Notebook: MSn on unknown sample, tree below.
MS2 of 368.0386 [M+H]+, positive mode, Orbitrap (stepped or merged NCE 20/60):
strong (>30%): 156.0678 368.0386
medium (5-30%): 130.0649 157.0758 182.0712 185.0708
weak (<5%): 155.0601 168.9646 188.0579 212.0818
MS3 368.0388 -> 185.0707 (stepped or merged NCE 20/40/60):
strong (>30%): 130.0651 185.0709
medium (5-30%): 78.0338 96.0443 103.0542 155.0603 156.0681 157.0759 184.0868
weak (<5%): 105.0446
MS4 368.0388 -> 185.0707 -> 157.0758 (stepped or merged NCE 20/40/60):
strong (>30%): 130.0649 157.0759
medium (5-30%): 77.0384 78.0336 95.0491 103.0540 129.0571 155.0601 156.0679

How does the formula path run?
C18H15BrN3O+ -(C7H6BrN)-> C11H9N2O+ -(CO)-> C10H9N2+
1. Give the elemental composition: C18H14BrN3O
2. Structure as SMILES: O=C(NCc1ccccc1Br)c1ccc(-c2cccnc2)nc1
3. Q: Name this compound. N-[(2-BROMOPHENYL)METHYL]-[2,3'-BIPYRIDINE]-5-CARBOXAMIDE
